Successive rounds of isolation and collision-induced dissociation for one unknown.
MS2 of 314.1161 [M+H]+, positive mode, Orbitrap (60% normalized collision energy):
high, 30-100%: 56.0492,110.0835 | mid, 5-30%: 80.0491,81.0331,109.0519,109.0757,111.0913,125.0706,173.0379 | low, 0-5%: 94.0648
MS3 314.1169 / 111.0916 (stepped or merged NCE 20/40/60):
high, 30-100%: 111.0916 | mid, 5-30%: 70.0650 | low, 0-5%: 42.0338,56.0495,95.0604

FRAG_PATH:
C13H20N3O4S+, minus C7H9NO4S gives C6H11N2+
{"formula": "C13H19N3O4S", "smiles": "COC(CNS(=O)(=O)c1c(C)nn(C)c1C)c1ccco1"}
